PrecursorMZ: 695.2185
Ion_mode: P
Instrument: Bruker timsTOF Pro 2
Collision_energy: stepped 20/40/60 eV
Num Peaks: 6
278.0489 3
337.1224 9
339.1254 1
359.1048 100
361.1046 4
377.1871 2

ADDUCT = [2M+Na]+
FORMULA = C16H20N2O4S
PRECURSOR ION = C32H40N4NaO8S2+
